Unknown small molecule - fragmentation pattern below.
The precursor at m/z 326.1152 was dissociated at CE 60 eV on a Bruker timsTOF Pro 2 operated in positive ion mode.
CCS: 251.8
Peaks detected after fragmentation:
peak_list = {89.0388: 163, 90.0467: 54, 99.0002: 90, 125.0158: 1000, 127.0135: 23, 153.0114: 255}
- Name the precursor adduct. [M+H]+
- The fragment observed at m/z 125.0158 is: C7H6Cl+
- Any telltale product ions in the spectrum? 125.0158 = chlorobenzyl
- Assigned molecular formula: C16H20ClNO4
- From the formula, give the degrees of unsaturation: 7
- Structure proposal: O=C(O)C1(COC)CCCN(C(=O)c2ccc(Cl)cc2C)C1
